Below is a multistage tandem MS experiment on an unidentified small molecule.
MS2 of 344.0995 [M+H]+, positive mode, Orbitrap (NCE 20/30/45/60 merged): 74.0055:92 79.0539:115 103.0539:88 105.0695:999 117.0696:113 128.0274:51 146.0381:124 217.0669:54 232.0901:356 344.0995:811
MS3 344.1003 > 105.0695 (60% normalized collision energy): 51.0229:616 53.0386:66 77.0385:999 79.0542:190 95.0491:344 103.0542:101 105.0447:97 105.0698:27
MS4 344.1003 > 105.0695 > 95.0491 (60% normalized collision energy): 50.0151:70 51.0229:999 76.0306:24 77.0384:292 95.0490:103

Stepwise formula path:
C16H18N5S2+ -(C8H9N5S2)-> C8H9+
formula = C16H17N5S2
smiles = CSc1nnc(CSc2ncccn2)n1CCc1ccccc1
